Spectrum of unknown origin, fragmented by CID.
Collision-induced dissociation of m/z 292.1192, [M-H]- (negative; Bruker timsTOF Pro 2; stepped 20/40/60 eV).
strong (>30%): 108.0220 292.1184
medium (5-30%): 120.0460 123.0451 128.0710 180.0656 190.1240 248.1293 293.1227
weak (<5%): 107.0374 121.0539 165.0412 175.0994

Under [M-H]-, neutral M equals 292.1192 + 1.0073 = 293.1265 Da.
Taking C15H19NO5 from the 23 candidates at 10 ppm (+0.5 ppm error, RDBE 7).
Given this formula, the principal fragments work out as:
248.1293 C14H18NO3-, loss of carbon dioxide (CO2)
190.1240 C12H16NO-, loss of C3H2O4
180.0656 C9H10NO3-, loss of C6H8O2
128.0710 C6H10NO2-, loss of C9H8O3
123.0451 C7H7O2-, loss of C8H11NO3
120.0460 C7H6NO-, loss of C8H12O4
108.0220 C6H4O2-, loss of C9H14NO3
Putative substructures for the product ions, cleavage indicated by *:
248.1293 *C1CCCN(C(=O)COc2ccc(OC)cc2)C1
180.0656 *N(*)C(=O)COc1ccc(OC)cc1
128.0710 *N1CCCC(C(=O)O)C1
123.0451 *Oc1ccc(OC)cc1
Thus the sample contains 1-[2-(4-methoxyphenoxy)acetyl]piperidine-3-carboxylic acid (C15H19NO5), drawn as COc1ccc(OCC(=O)N2CCCC(C(=O)O)C2)cc1.
